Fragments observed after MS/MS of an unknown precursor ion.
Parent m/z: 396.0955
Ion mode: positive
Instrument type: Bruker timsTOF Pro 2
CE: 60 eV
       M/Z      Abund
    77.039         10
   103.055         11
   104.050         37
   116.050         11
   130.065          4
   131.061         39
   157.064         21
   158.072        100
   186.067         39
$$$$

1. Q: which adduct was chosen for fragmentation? [M+H]+
2. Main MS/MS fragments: 186.067 C10H8N3O+, 158.072 C9H8N3+, 104.050 C7H6N+
3. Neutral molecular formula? C19H17N5OS2
4. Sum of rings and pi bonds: 14
5. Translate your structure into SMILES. n1c(NC(=O)c2ccc(Cc3nnc[nH]3)cc2)sc(C)c1-c1ccc(C)s1
